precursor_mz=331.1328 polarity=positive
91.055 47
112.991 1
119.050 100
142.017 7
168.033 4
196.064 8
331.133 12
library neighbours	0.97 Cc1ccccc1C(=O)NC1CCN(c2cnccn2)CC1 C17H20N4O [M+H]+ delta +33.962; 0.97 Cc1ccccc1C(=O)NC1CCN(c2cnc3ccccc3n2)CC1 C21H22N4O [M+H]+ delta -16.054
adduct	[M+H]+
neutral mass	330.1247
formula	C17H19ClN4O
precursor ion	C17H20ClN4O+
fragments	196.064 C9H11ClN3+; 168.033 C7H7ClN3+; 142.017 C5H5ClN3+; 119.050 C8H7O+; 91.055 C7H7+
smiles	Cc1ccccc1C(=O)NC1CCN(c2ncc(Cl)cn2)CC1
instrument	Bruker timsTOF Pro 2
collision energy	20/40/60 eV combined
ccs	177.6
